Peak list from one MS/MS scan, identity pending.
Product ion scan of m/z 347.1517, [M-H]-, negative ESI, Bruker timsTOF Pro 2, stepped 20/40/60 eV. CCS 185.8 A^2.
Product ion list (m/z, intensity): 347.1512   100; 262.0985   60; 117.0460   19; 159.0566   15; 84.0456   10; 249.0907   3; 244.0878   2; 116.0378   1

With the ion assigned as [M-H]-, the free molecule has mass 347.1517 + 1.0073 = 348.1590.
Searched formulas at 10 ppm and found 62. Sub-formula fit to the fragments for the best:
C20H20N4O2 +1.0 ppm, 100%
C10H18F2N10O2 +2.2 ppm, 97%
C15H20F4N4O +4.7 ppm, 98%
C13H17FN10O +5.4 ppm, 100%
Result: C20H20N4O2 (+1.0 ppm, RDBE 13). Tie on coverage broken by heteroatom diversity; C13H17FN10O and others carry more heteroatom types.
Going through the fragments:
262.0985 C16H12N3O-, loss of C4H7NO
159.0566 C9H7N2O-, loss of C11H12N2O
117.0460 C7H5N2-, loss of C13H14N2O2
84.0456 C4H6NO-, loss of C16H13N3O
Fragmentation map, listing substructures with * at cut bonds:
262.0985 *CC(NC(=O)c1cccc2cn[nH]c12)c1ccccc1
117.0460 *c1cccc2cn[nH]c12
84.0456 *N1CCCC1=O
These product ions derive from O=C(NC(CN1CCCC1=O)c1ccccc1)c1cccc2cn[nH]c12, molecular formula C20H20N4O2.
